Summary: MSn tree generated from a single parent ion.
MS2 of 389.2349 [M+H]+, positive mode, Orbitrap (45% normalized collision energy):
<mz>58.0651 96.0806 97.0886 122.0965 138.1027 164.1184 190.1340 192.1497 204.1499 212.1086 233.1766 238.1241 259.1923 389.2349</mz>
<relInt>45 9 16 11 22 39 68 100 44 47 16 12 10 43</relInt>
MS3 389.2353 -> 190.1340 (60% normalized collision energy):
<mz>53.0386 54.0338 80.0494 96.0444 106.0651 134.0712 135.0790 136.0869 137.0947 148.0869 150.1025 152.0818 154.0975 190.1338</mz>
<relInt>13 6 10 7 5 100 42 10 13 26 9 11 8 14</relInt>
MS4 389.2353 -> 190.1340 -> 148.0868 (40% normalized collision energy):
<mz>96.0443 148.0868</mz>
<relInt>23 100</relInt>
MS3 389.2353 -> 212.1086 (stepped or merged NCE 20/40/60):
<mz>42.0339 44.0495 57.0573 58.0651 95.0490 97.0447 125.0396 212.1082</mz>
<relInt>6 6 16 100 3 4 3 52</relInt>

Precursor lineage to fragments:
C21H30FN4O2+ -(C10H14FNO2)-> C11H16N3+ -(C3H6)-> C8H10N3+
C21H30FN4O2+ -(C10H15N3)-> C11H15FNO2+
1. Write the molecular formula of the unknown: C21H29FN4O2
2. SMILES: C1(c2nnc3n2CCCCC3)CCCN(CC(O)COc2ccccc2F)C1
